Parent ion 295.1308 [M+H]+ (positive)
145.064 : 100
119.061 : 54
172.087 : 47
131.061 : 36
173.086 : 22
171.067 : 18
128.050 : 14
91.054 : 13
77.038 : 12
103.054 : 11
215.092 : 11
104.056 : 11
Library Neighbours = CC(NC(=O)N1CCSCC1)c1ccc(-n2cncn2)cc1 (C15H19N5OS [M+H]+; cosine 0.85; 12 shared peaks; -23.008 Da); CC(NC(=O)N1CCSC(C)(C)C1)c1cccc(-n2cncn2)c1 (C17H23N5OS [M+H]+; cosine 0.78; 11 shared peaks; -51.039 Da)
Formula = C15H14N6O
Fragments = 172.087 C10H10N3+; 171.067 C9H7N4+; 128.050 C9H6N+; 91.054 C7H7+; 77.038 C6H5+
Smiles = CC(NC(=O)c1cnccn1)c1ccc(-n2cncn2)cc1
Instrument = Bruker timsTOF Pro 2
Collision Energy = 60 eV
Ccs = 182.0
